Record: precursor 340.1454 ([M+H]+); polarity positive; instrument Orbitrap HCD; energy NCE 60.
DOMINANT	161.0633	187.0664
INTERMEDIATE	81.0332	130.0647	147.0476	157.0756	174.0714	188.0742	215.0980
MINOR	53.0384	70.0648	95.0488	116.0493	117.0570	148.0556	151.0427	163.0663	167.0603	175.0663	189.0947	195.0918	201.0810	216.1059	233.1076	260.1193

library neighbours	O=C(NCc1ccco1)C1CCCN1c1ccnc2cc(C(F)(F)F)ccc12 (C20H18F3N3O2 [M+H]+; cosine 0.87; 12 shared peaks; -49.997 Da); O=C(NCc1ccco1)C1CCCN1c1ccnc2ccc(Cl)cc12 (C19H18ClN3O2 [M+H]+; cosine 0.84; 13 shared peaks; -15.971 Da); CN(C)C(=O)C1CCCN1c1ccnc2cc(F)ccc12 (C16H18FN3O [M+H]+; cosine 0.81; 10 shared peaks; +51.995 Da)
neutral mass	339.1383
candidate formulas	C19H18FN3O2 (-0.5 ppm), C9H16F3N9O2 (+0.6 ppm), C12H18FN9S (-2.6 ppm), C14H18F5N3O (+3.3 ppm); 27 CHNOPSFCl formulas within 5 ppm
formula	C19H18FN3O2
fragments	215.0980 C13H12FN2+, 188.0742 C11H9FN2+, 187.0664 C11H8FN2+, 174.0714 C11H9FN+, 157.0756 C10H9N2+, 147.0476 C9H6FN+, 130.0647 C9H8N+, 81.0332 C5H5O+
rdbe	12
name	1-(8-fluoroquinolin-4-yl)-N-[(furan-2-yl)methyl]pyrrolidine-2-carboxamide
smiles	O=C(NCc1ccco1)C1CCCN1c1ccnc2c(F)cccc12
